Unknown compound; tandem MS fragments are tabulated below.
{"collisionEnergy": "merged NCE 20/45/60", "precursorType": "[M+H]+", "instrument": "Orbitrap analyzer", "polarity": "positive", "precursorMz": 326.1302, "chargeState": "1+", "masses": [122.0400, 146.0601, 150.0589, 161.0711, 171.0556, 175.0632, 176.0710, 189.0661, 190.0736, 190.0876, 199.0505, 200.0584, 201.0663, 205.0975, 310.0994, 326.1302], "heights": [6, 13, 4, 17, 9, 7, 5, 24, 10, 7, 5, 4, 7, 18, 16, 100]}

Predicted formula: C18H16FN3O2
Q: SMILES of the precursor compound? COc1cc2c(cc1OC)-c1[nH]nc(Nc3cccc(F)c3)c1C2
